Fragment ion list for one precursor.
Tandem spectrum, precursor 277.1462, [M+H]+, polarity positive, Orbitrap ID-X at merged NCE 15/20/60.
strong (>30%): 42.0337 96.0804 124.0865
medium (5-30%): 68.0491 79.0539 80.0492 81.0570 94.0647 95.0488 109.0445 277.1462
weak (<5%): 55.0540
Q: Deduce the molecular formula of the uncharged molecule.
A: C14H17FN4O
Q: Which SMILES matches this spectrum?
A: Cc1ccc(F)cc1C(=O)NC(C)(C)c1cn(C)nn1
